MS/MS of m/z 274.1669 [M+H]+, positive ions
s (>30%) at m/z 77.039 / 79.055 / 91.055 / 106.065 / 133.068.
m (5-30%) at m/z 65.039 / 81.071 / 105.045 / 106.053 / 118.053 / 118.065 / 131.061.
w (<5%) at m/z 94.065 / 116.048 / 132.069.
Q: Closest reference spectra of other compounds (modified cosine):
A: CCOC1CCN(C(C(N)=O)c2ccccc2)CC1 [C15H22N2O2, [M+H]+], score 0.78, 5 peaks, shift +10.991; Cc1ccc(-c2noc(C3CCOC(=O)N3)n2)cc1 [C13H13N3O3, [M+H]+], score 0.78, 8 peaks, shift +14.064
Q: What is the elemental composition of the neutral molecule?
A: C14H19N5O
Q: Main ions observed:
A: 94.065 C6H8N+; 91.055 C7H7+; 81.071 C6H9+; 79.055 C6H7+; 77.039 C6H5+; 65.039 C5H5+
Q: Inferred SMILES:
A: Cc1ccc(-n2nnnc2NC2CCC(O)CC2)cc1
Q: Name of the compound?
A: 4-{[1-(4-methylphenyl)-1H-1,2,3,4-tetrazol-5-yl]amino}cyclohexan-1-ol
Q: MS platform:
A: Bruker timsTOF Pro 2
Q: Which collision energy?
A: 60 eV
Q: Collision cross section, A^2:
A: 169.7
